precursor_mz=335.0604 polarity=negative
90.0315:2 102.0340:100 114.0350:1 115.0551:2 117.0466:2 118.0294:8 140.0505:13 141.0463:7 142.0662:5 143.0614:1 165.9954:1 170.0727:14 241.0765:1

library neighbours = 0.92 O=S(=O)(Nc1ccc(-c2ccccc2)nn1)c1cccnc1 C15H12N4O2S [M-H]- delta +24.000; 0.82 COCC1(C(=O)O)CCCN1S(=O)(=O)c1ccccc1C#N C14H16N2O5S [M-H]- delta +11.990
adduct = [M-H]-
candidate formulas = C17H12N4O2S (-1.3 ppm), C16H16O6S (+2.7 ppm), C11H23Cl2O5P (+4.9 ppm), C10H17N4O5PS (+5.8 ppm), C8H19F2N4O2PS2 (+6.4 ppm); 108 CHNOPSFCl formulas within 10 ppm
formula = C17H12N4O2S
rdbe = 14
smiles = O=S(=O)(Nc1ccc(-c2ccccc2)nn1)c1cccc(C#N)c1
instrument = Bruker timsTOF Pro 2
collision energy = 60 eV
ccs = 191.5
